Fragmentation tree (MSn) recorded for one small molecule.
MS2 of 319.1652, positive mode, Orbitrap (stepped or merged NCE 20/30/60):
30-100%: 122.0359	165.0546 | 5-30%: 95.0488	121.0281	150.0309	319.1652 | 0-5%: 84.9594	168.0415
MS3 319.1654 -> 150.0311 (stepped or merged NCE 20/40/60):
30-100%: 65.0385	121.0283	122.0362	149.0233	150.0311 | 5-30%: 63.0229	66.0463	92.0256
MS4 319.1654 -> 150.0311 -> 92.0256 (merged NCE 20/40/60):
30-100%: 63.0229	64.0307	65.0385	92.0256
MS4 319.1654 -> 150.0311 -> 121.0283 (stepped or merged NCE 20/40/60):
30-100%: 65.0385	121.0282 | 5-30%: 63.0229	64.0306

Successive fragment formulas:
C17H23N2O4+ -(C9H17N2O)-> C8H6O3+ -(C2H2O2)-> C6H4O+
C17H23N2O4+ -(C9H17N2O)-> C8H6O3+ -(CHO)-> C7H5O2+
What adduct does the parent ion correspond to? [M+H]+. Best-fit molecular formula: C17H22N2O4. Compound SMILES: COc1cccc(C(=O)N2CCC3(CC2)CNC(=O)C3)c1OC.
